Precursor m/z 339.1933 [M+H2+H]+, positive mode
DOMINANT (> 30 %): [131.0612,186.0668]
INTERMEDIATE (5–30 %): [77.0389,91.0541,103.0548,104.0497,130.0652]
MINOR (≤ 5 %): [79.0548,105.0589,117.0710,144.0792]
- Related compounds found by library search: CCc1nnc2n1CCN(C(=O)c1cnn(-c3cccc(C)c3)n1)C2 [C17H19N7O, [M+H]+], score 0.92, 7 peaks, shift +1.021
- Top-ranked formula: C18H20N6O
- Write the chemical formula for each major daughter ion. 186.0668 C10H8N3O+, 131.0612 C8H7N2+, 77.0389 C6H5+
- Substructures: amide; benzene ring; piperidine; pyrazole
- Molecular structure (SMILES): Cc1cccc(-n2ncc(C(=O)N3CCCC(n4cccn4)C3)n2)c1
- Instrument: Bruker timsTOF Pro 2
- CE: 60 eV
- Collision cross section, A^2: 188.1
